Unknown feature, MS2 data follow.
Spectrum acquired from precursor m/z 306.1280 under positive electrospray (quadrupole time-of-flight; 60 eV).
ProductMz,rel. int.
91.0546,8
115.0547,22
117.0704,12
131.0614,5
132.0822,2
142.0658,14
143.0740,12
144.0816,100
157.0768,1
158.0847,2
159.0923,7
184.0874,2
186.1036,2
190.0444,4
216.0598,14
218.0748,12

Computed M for [M+H]+: 306.1280 - 1.0073 = 305.1207
Of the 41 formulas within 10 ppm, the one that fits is C15H19N3O2S (+3.0 ppm, RDBE 8).
Formulas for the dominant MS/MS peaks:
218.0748 C11H12N3S+, loss of C4H8O2
216.0598 C11H10N3S+, loss of C4H10O2
190.0444 C9H8N3S+, loss of C6H12O2
117.0704 C9H9+, loss of C6H11N3O2S
115.0547 C9H7+, loss of C6H13N3O2S
91.0546 C7H7+, loss of C8H13N3O2S; benzyl/tropylium
Everything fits C1Cc2ccc(-c3nc(SCC(O)COC)n[nH]3)cc2C1, a C15H19N3O2S molecule.
